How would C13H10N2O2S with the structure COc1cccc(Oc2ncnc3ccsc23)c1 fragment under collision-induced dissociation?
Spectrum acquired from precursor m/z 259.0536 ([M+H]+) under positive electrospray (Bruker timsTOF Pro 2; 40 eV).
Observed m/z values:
77.040|152
92.027|138
98.007|306
107.050|125
126.002|1000
153.013|225
187.034|93
216.037|118
CCS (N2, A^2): 158.3
